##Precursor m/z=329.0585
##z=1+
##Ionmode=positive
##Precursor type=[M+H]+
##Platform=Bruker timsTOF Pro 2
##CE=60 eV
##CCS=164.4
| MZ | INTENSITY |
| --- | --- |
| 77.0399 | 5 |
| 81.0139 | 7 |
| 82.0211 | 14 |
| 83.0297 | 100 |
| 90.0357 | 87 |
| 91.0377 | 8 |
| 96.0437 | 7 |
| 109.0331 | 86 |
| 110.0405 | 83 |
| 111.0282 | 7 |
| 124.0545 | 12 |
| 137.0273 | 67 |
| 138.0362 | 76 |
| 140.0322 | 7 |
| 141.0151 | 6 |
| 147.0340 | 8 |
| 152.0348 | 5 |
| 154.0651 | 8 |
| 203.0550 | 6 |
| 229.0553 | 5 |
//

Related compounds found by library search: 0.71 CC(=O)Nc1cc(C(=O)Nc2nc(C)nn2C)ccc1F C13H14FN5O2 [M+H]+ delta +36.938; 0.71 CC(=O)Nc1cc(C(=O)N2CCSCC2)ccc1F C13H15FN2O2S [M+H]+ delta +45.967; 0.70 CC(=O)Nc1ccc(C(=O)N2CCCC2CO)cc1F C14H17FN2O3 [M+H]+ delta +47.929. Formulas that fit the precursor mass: C11H12F4N2O3S (+2.3 ppm), C8H14ClFN6O3S (-2.6 ppm), C14H17O5PS (-6.7 ppm); 103 CHNOPSFCl formulas within 10 ppm. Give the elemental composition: C11H12F4N2O3S. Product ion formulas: 147.0340 C8H4FN2+; 140.0322 C4H5F3NO+; 124.0545 C7H7FN+; 110.0405 C6H5FN+. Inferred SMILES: CN(CC(F)(F)F)C(=O)c1ccc(F)c(NS(C)(=O)=O)c1. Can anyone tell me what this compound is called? 4-fluoro-3-methanesulfonamido-N-methyl-N-(2,2,2-trifluoroethyl)benzamide.
